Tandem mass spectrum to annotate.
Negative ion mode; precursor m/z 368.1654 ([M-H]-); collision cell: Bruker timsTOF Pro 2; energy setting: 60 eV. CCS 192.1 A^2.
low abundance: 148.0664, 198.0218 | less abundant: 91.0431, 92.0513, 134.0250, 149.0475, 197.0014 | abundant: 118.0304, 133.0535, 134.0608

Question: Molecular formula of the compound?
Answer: C17H27N3O4S
Question: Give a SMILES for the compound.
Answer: CC(=O)Nc1ccc(S(=O)(=O)NCC(C(C)C)N2CCOCC2)cc1
Question: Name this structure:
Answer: N-(4-{[3-methyl-2-(morpholin-4-yl)butyl]sulfamoyl}phenyl)acetamide
